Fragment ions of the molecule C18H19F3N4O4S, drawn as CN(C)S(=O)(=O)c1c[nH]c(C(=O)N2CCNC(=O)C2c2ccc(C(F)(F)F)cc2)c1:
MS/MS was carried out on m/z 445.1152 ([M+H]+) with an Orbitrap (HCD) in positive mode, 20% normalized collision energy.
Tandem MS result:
strong (>30%): 46.065 [C2H8N+] 250.135
medium (5-30%): 44.049 [C2H6N+] 175.054 [C6H11N2O2S+] 201.033 [C7H9N2O3S+] 217.095 [C10H12F3N2+] 243.074 [C11H10F3N2O+] 244.075 [C9H14N3O3S+] 245.090 [C11H12F3N2O+] 336.095 [C16H13F3N3O2+] 400.059 [C16H13F3N3O4S+] 417.120 [C17H20F3N4O3S+] 425.110 [C18H19F2N4O4S+] 445.116 [C18H20F3N4O4S+]
weak (<5%): 219.044 225.082 271.069 [C12H10F3N2O2+]
